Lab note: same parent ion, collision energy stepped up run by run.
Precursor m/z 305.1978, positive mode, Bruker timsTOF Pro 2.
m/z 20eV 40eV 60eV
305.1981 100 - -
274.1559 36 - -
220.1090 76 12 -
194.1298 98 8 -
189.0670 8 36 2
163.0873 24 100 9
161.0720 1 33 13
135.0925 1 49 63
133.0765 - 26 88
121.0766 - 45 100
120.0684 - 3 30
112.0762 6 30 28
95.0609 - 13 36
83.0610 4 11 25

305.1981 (C16H25N4O2+) rules the low-energy spectrum, and 121.0766 (C7H9N2+) rules the high-energy one.
- Ion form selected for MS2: [M+H]+
- State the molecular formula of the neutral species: C16H24N4O2
- Deduced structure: CCC=CCNC(=O)C1CCC(=O)N(C)C1c1nccn1C
